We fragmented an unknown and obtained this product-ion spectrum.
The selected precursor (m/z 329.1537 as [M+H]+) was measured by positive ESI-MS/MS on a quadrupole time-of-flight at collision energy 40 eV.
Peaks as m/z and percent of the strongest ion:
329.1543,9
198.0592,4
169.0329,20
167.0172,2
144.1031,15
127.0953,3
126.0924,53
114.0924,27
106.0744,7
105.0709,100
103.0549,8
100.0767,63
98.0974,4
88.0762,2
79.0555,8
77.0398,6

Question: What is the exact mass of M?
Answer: 328.1457
Question: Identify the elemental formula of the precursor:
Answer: C15H25N2O4S+
Question: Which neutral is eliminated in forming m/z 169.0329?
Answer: C7H16N2O2
Question: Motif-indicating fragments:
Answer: 100.0767 = methylene-morpholinium; 77.0398 = phenyl
Question: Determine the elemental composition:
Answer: C15H24N2O4S
Question: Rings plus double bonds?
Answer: 5
Question: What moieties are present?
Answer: alcohol; tertiary amine; sulfonamide; benzene ring; morpholine
Question: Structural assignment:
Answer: CCc1ccccc1S(=O)(=O)NCC(O)CN1CCOCC1
